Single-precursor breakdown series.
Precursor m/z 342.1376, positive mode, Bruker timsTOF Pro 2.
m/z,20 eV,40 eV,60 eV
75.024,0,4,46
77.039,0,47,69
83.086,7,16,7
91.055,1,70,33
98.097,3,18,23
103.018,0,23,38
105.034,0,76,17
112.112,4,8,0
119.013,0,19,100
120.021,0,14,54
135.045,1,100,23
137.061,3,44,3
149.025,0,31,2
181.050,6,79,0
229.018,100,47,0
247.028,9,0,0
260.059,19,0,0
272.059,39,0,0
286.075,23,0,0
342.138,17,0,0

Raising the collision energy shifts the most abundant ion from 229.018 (C9H9O5S+) to 119.013 (C7H3O2+).
The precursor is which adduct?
[M+H]+
Suggest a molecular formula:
C16H23NO5S
Which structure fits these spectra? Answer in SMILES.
O=S(=O)(c1ccc(C(=O)OC)cc1OC)N(C)C(C)C1(C)CC1
Record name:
methyl 3-methoxy-4-{methyl[1-(1-methylcyclopropyl)ethyl]sulfamoyl}benzoate
